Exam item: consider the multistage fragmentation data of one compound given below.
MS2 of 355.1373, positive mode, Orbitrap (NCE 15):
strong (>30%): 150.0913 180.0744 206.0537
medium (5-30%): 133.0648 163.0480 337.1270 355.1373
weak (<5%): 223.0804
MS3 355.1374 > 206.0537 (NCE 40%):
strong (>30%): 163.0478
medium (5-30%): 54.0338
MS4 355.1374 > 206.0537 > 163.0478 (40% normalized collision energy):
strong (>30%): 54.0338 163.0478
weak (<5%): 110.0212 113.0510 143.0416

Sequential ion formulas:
C16H18F3N4O2+ -(C9H11NO)-> C7H7F3N3O+ -(CHNO)-> C6H6F3N2+
Q: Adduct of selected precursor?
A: [M+H]+
Q: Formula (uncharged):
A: C16H17F3N4O2
Q: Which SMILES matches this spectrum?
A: O=C(NCc1nccn1CC(F)(F)F)NC1c2ccccc2CC1O
